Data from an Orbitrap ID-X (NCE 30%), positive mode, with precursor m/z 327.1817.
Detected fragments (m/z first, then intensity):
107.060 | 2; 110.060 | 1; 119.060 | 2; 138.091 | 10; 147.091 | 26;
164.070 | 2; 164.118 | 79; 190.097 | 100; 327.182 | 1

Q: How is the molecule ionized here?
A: [M+H]+
Q: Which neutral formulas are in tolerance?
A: C18H22N4O2 (+0.5 ppm), C15H31FO2S2 (-1.6 ppm), C12H28Cl2N6 (-2.5 ppm); 16 CHNOPSFCl formulas within 5 ppm
Q: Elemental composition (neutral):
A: C18H22N4O2
Q: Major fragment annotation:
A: 190.097 C10H12N3O+; 164.118 C9H14N3+; 147.091 C9H11N2+; 138.091 C8H12NO+
Q: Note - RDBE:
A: 10
Q: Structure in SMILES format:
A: CCOc1cccc(NC(=O)NC2CCN(c3ccccn3)C2)c1
